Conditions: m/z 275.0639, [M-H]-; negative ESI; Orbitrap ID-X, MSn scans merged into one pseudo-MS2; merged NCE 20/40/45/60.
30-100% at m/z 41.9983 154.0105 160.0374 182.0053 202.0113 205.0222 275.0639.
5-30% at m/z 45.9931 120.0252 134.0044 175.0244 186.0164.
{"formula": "C11H11F3N2O3", "smiles": "CC(C)C(=O)Nc1ccc([N+](=O)[O-])c(C(F)(F)F)c1", "name": "flutamide"}
